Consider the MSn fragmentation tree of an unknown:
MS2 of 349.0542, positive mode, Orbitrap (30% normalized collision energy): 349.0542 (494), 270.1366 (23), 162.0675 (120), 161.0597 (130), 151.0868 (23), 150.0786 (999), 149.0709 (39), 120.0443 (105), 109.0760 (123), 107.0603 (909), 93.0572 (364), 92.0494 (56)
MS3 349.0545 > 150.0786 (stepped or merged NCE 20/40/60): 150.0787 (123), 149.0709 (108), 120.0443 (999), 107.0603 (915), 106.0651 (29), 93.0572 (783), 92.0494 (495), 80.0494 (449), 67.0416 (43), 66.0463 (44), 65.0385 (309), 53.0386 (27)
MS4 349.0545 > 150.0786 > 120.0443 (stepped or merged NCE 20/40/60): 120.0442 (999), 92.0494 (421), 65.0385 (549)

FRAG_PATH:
C16H18BrN2O2+ -(C8H8BrO)-> C8H10N2O+ -(CH4N)-> C7H6NO+
1. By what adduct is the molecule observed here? [M+H]+
2. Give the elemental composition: C16H17BrN2O2
3. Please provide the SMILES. Cc1cc(C)c(OCC(=O)NCc2cccnc2)c(Br)c1
4. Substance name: 2-(2-bromo-4,6-dimethylphenoxy)-N-(pyridin-3-ylmethyl)acetamide
